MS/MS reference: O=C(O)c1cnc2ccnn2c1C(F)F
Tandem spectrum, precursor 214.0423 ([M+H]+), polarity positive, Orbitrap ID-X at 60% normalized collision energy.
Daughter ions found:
(52.0182,4%)|(53.0022,3%)|(57.0134,3%)|(63.0229,12%)|(66.0338,2%)|(67.0290,11%)|(73.0084,17%)|(83.0291,6%)|(91.0291,3%)|(94.0400,100%)|(107.0479,2%)|(112.0506,9%)|(118.0401,8%) = C6H4N3+|(136.0508,6%) = C6H6N3O+|(146.0352,8%) = C7H4N3O+|(166.0416,5%) = C7H5FN3O+
